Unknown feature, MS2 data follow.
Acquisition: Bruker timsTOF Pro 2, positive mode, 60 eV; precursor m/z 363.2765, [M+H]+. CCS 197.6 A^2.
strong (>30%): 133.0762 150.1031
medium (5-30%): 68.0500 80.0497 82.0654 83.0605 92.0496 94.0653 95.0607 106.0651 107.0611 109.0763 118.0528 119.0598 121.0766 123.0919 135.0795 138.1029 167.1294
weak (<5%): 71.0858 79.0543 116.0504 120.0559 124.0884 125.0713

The [M+H]+ assignment implies a neutral mass of 363.2765 - 1.0073 = 362.2692 Da.
Accurate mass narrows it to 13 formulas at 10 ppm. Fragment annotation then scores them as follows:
C20H34N4O2 +2.9 ppm, 100%
C13H31FN10O +7.1 ppm, 44%
C25H34N2 -8.2 ppm, 62%
Second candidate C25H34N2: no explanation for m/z 150.1031. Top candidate C20H34N4O2: C8H12N3+.
Fragment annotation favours C20H34N4O2, with a +2.9 ppm error and RDBE of 6.
With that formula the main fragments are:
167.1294 C8H15N4+, loss of C12H20O2
150.1031 C8H12N3+, loss of C12H23NO2
133.0762 C8H9N2+, loss of C12H26N2O2
121.0766 C7H9N2+, loss of C13H26N2O2
95.0607 C5H7N2+, loss of C15H28N2O2
Substructures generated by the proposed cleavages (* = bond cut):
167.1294 *NC1CN(*)CC1c1cnn(C)c1
150.1031 *C1CN(*)CC1c1cnn(C)c1
95.0607 *C(*)c1cnn(C)c1
The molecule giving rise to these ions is Cn1cc(C2CN(C(=O)CC(C)(C)C)CC2NC(=O)CC(C)(C)C)cn1 (C20H34N4O2).
